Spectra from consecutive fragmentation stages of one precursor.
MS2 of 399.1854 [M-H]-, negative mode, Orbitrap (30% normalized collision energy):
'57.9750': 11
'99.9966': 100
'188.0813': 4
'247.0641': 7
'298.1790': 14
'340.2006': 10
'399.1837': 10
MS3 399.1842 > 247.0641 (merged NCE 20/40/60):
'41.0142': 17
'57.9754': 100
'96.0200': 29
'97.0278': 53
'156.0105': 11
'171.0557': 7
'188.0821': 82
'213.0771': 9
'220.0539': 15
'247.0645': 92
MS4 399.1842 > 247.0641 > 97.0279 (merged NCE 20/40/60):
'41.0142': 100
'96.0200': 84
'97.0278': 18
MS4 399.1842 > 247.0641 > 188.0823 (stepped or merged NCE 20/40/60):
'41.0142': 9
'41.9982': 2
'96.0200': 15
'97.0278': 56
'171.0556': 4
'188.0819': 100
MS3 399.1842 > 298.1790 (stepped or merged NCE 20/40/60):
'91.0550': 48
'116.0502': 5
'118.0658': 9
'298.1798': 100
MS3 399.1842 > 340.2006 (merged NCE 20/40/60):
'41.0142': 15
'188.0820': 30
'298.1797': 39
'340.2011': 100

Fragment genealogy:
C21H27N4O2S- -(C2H3N3S)-> C19H24NO2-
C21H27N4O2S- -(CHNS)-> C20H26N3O2-
Formula: C21H28N4O2S
Smiles: CC(C)C1CCC(C(=O)NC(Cc2ccccc2)C(=O)Nc2nncs2)CC1
